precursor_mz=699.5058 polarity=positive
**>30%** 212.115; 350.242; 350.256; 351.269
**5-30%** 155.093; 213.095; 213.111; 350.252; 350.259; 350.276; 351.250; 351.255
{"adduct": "[2M+H]+", "formula": "C18H31N5O2", "fragments": "350.256 C18H32N5O2+; 212.115 C8H14N5O2+; 155.093 C6H11N4O+", "smiles": "C(NC1CCCCC1C(C)(C)C)C(=O)Nc1cnn(CC(=O)NC)c1", "instrument": "Bruker timsTOF Pro 2", "collision_energy": "40 eV", "ccs": "272.2"}
